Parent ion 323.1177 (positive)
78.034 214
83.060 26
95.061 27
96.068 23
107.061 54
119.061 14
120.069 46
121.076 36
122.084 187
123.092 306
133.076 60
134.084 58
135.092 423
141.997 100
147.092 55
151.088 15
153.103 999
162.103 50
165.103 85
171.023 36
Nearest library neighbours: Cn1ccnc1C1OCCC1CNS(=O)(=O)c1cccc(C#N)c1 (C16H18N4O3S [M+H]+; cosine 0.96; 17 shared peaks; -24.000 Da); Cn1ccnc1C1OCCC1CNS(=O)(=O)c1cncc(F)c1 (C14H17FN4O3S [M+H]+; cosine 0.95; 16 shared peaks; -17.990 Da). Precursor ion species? [M+H]+. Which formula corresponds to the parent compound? C14H18N4O3S. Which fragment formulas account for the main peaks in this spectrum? 165.103 C9H13N2O+; 153.103 C8H13N2O+; 141.997 C5H4NO2S+; 135.092 C8H11N2+; 133.076 C8H9N2+; 123.092 C7H11N2+; 122.084 C7H10N2+; 78.034 C5H4N+. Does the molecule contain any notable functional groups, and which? sulfonamide; pyridine; imidazole. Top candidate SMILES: Cn1ccnc1C1OCCC1CNS(=O)(=O)c1cccnc1. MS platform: Bruker timsTOF Pro 2. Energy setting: 40 eV. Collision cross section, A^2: 168.9.
